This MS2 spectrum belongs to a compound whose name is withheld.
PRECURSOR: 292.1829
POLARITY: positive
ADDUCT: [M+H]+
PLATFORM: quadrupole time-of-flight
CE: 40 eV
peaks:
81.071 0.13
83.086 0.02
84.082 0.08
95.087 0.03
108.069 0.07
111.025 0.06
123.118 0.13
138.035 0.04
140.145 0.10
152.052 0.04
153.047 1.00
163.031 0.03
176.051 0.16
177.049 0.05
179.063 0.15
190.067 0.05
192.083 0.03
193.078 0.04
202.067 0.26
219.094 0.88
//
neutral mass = 291.1747
precursor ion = C16H23FN3O+
fragments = 219.094 C12H12FN2O+, 202.067 C12H9FNO+, 179.063 C9H8FN2O+, 176.051 C10H7FNO+, 153.047 C7H6FN2O+
diagnostic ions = 84.082 = tetrahydropyridinium (piperidine type)
formula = C16H22FN3O
rdbe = 7
groups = secondary amine; aniline nitrogen; benzene ring; piperidine; aryl fluoride
smiles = CC1(C)CC(Nc2nc3cc(F)ccc3o2)CC(C)(C)N1
